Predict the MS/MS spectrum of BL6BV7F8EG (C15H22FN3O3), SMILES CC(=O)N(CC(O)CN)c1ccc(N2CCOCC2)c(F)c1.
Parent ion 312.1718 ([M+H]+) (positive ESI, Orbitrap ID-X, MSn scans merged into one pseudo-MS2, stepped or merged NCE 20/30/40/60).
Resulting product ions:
295.1453	999
209.1086	928
312.1717	617
116.0705	305
235.1241	253
138.0713	236
294.1614	170
56.0495	124
148.0556	120
43.0179	86
196.1007	85
195.0928	75
123.0478	72
239.1192	71
91.0542	63
72.0444	59
138.0589	54
122.0400	45
74.0600	38
151.0667	38
